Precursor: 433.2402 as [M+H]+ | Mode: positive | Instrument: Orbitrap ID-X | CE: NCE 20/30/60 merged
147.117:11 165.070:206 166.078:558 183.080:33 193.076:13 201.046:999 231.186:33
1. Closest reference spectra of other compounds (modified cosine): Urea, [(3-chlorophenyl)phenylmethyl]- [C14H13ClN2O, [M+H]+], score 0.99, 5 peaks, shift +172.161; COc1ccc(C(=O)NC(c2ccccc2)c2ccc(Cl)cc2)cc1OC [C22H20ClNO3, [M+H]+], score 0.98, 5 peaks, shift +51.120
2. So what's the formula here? C28H33ClN2
3. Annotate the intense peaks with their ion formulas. 231.186 C15H23N2+; 201.046 C13H10Cl+; 183.080 C10H14ClN+; 166.078 C13H10+; 165.070 C13H9+
4. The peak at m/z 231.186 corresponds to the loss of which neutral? C13H11Cl
5. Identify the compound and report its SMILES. CC(C)(C)c1ccc(CN2CCN(C(c3ccccc3)c3ccc(Cl)cc3)CC2)cc1
6. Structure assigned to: Buclizine
